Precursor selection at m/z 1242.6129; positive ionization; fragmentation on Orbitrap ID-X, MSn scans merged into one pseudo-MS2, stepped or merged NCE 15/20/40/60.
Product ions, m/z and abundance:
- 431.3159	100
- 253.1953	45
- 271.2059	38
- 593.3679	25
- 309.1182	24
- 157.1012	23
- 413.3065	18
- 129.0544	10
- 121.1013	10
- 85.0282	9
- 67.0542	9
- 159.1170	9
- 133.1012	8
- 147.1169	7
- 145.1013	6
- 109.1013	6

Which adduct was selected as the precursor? [M+NH4]+
Empirical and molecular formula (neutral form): C57H92O28
Class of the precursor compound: Lipids and lipid-like molecules > Steroids and steroid derivatives > Steroidal glycosides
What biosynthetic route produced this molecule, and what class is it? Terpenoids > Steroids > Furostane steroids
Structure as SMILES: CC1OC(OC2C(CO)OC(OC3CCC4(C)C(=CCC5C4CCC4(C)C5CC5OC6(CCC(C)(COC7OC(CO)C(O)C(O)C7O)O6)C(C)C54)C3)C(OC3OC(CO)C(O)C(OC4OC(CO)C(O)C(O)C4O)C3O)C2O)C(O)C(O)C1O
Occurrence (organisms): Avena sativa
